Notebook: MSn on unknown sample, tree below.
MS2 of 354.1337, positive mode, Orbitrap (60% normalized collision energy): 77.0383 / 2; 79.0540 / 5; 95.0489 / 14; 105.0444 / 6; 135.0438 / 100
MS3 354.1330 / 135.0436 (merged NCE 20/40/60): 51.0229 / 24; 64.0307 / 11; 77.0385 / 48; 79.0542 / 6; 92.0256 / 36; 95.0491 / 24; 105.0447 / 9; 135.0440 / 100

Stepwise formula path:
C20H20NO5+, minus C12H13NO3 gives C8H7O2+
ADDUCT	[M+H]+
FORMULA	C20H19NO5
CLASS	Organoheterocyclic compounds / Benzofurans
SMILES	CCOC(=O)c1oc2cc(NC(=O)c3ccccc3OC)ccc2c1C
